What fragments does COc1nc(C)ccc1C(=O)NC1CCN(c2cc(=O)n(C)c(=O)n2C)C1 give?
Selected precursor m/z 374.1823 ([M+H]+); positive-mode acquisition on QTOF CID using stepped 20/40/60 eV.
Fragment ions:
374.1826 <85.5>; 239.1513 <4.1>; 208.1091 <29.8>; 151.0878 <5.4>; 150.0561 <100.0>; 120.0457 <7.1>; 94.0659 <4.4>; 92.0502 <12.0>
CCS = 193.3
